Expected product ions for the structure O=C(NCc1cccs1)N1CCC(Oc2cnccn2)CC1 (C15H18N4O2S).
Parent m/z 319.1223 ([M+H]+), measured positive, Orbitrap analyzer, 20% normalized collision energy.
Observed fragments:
84.081 ... 605, 97.011 ... 999, 110.060 ... 459, 127.086 ... 105, 139.087 ... 348, 157.097 ... 40, 180.984 ... 87, 223.090 ... 108
